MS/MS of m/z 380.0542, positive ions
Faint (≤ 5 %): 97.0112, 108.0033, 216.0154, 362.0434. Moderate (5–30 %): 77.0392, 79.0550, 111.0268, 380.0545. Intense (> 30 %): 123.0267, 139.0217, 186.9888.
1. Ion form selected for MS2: [M+H]+
2. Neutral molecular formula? C16H14FN3O3S2
3. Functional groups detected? sulfonamide, thioether, benzene ring, aryl fluoride
4. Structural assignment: CSc1ccc(S(=O)(=O)NCc2noc(-c3cccc(F)c3)n2)cc1
5. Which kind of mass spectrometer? Bruker timsTOF Pro 2
6. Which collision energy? stepped 20/40/60 eV
7. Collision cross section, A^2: 187.3
